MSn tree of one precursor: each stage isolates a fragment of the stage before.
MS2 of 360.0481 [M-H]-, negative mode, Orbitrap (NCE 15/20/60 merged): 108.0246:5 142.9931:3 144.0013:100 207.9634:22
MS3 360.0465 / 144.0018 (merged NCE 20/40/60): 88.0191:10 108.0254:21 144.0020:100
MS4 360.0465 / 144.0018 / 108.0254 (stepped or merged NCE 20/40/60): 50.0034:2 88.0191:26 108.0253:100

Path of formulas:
C15H16ClFNO4S-, minus C9H12O4S gives C6H4ClFN-, minus ClH gives C6H3FN-
Proposed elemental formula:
C15H17ClFNO4S
Assigned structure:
C1C=C(C(=O)OCC)C(S(=O)(=O)Nc2ccc(F)cc2Cl)CC1
